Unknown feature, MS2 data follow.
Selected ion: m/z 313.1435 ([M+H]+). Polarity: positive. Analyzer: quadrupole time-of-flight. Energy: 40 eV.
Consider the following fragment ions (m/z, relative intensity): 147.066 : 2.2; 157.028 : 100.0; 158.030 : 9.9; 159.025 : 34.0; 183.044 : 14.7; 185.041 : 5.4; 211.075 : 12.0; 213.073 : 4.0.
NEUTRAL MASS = 312.1353
PRECURSOR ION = C14H22ClN4O2+
FRAGMENTS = 183.044 C7H8ClN4+, 157.028 C5H6ClN4+
FORMULA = C14H21ClN4O2
RDBE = 6
GROUPS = piperidine; pyrimidine; aryl chloride
SMILES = Nc1ncnc(N2CCC(OCC3CCCO3)CC2)c1Cl
NAME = 5-chloro-6-{4-[(oxolan-2-yl)methoxy]piperidin-1-yl}pyrimidin-4-amine
